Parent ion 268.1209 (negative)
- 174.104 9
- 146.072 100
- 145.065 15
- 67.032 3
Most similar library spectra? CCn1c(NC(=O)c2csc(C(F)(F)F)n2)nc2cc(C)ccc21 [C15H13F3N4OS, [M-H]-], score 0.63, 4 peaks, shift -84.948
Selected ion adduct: [M-H]-
Candidate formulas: C14H15N5O (+1.9 ppm), C10H20FNO6 (+2.6 ppm), C8H17F2N5O3 (-6.6 ppm), C9H15F4N5 (+6.8 ppm), C10H21ClFN3O2 (-9.1 ppm); 15 CHNOPSFCl formulas within 10 ppm
Formula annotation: C14H15N5O
Peak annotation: 174.104 C10H12N3-; 146.072 C8H8N3-
Proposed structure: CCn1c(NC(=O)c2cc[nH]n2)nc2cc(C)ccc21
Instrument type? Bruker timsTOF Pro 2
Collision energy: 40 eV
CCS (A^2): 165.2
